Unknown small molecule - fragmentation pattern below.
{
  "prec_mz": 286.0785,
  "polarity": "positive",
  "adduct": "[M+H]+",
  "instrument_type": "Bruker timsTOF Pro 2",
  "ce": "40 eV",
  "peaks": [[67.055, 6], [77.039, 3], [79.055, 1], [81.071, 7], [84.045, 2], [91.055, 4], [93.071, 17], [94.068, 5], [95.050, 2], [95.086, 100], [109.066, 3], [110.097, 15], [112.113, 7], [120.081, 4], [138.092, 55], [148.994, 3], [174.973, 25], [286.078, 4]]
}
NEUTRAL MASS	285.0703
PRECURSOR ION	C12H17ClN3OS+
FRAGMENTS	174.973 C5H4ClN2OS+, 138.092 C8H12NO+, 110.097 C7H12N+, 95.086 C7H11+, 93.071 C7H9+
FORMULA	C12H16ClN3OS
RDBE	6
GROUPS	urea; pyrrolidine; aryl chloride
SMILES	Cc1nsc(NC(=O)N2CC3CCCC2C3)c1Cl
